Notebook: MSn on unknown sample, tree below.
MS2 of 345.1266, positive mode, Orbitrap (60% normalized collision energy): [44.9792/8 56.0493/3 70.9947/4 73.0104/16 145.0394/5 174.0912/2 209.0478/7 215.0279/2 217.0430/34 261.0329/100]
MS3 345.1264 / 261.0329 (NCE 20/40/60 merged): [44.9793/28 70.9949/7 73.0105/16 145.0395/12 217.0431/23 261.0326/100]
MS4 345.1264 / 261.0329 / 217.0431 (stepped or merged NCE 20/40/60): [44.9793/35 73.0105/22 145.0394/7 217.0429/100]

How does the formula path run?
C18H21N2O3S+, minus C6H12 gives C12H9N2O3S+, minus CO2 gives C11H9N2OS+
- Which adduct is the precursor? [M+H]+
- What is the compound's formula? C18H20N2O3S
- Any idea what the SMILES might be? CCCCOc1ccc(-c2nc(C)c(C(=O)OCC)s2)cc1C#N
- Identity: ethyl 2-(4-butoxy-3-cyanophenyl)-4-methylthiazole-5-carboxylate
